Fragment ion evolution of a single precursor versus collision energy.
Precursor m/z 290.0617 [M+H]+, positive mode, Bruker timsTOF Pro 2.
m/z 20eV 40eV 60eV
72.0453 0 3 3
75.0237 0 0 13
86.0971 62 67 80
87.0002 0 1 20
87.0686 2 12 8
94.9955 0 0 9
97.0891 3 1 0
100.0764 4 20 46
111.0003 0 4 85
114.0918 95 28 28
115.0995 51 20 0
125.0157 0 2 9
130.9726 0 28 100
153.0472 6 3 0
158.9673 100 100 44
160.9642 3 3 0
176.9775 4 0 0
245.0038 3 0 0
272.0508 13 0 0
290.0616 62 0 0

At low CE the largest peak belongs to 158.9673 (C6H4ClOS+); by high CE, 130.9726 (C5H4ClS+) is largest.
What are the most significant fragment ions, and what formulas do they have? 272.0508 C12H15ClNO2S+, 158.9673 C6H4ClOS+, 130.9726 C5H4ClS+, 115.0995 C6H13NO+, 114.0918 C6H12NO+, 111.0003 C6H4Cl+, 100.0764 C5H10NO+, 87.0686 C4H9NO+. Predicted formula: C12H16ClNO3S. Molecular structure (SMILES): CCNC(=O)C(C)(C)S(=O)(=O)c1ccc(Cl)cc1.
